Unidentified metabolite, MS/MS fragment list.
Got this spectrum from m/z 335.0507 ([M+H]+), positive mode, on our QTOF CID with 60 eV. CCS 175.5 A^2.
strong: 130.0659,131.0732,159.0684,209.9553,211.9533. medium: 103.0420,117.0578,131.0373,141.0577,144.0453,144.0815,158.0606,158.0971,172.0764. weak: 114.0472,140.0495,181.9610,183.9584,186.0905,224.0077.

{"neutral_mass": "334.0429", "precursor_ion": "C14H16BrN4O+", "formula": "C14H15BrN4O", "rdbe": "9", "smiles": "O=C(CCn1cncn1)N1CCCc2cc(Br)ccc21"}
